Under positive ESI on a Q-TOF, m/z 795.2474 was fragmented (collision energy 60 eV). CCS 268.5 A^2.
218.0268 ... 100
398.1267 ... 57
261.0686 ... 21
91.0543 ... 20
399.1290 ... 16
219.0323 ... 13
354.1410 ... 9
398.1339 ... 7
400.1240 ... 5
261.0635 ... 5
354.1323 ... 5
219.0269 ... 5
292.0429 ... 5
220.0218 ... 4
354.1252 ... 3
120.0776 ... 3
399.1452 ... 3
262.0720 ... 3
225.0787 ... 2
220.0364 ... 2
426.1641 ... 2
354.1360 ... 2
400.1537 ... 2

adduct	[2M+H]+
neutral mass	397.1209
formula	C19H19N5O3S
fragments	91.0543 C7H7+
groups	amide; lactam; methoxy; benzene ring; piperazine; pyrazole; thiazole
smiles	c1cc(OC)ccc1-c1nc(C(=O)N2CCN(c3cnn(C)c3)C(=O)C2)cs1
name	4-[2-(4-methoxyphenyl)-1,3-thiazole-4-carbonyl]-1-(1-methyl-1H-pyrazol-4-yl)piperazin-2-one
